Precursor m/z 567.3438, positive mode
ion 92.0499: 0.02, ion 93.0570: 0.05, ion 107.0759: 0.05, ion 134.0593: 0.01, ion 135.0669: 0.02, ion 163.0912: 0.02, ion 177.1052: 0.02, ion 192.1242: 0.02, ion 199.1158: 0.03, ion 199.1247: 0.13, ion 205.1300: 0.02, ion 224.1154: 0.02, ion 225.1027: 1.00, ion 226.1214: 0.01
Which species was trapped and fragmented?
[2M+H]+
Give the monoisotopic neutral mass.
283.1685
Assigned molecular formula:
C17H21N3O
Substructure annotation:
amide; aniline nitrogen; benzene ring; pyridine
Putative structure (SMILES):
Cc1cc(NCc2ccncc2)ccc1C(=O)NC(C)C
Which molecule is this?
2-methyl-N-(propan-2-yl)-4-{[(pyridin-4-yl)methyl]amino}benzamide
MS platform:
Bruker timsTOF Pro 2
CE:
60 eV
CCS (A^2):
240.1
